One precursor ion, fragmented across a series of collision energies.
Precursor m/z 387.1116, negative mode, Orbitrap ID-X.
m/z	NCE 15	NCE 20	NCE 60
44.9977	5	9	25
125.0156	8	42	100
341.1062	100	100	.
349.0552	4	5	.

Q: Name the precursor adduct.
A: [M+HCOO]-
Q: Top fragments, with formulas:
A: 341.1062 C19H18ClN2O2-
Q: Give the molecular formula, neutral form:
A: C19H19ClN2O2
Q: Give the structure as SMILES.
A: CCN1C(=O)CCc2cc(NC(=O)Cc3ccccc3Cl)ccc21
Q: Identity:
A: 2-(2-chlorophenyl)-N-(1-ethyl-2-oxo-1,2,3,4-tetrahydroquinolin-6-yl)acetamide
